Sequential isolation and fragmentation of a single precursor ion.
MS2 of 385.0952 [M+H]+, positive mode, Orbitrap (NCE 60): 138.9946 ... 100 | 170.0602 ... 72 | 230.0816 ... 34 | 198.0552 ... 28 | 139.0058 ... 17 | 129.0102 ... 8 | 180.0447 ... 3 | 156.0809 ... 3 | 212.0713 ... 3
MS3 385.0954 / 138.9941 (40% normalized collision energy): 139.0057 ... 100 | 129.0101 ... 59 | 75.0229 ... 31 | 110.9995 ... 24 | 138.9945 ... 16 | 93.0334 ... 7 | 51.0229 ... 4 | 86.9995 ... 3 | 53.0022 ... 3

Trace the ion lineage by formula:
C20H18ClN2O4+, minus C13H14N2O3 gives C7H4ClO+
Predicted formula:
C20H17ClN2O4
Give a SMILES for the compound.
COC(=O)C(Cc1cc(=O)[nH]c2ccccc12)NC(=O)c1ccc(Cl)cc1
Common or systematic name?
Rebamipide methyl ester
